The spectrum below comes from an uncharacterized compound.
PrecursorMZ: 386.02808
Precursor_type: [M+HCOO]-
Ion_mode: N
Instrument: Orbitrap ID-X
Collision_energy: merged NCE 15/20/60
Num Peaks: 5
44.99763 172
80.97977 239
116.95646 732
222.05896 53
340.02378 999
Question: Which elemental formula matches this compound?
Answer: C15H16ClNO2S2
Question: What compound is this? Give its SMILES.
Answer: O=C(NCC1(c2ccsc2)CCOCC1)c1ccc(Cl)s1
